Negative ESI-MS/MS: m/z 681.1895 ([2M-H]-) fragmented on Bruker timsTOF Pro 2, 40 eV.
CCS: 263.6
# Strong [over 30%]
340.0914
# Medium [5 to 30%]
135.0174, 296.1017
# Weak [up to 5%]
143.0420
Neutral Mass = 341.0987
Formula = C15H14F3N3O3
Fragments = 340.0914 C15H13F3N3O3-; 296.1017 C14H13F3N3O-; 135.0174 C4H2F3N2-
Smiles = Cc1ccc(NC(=O)C(C)n2ccc(C(F)(F)F)n2)cc1C(=O)O
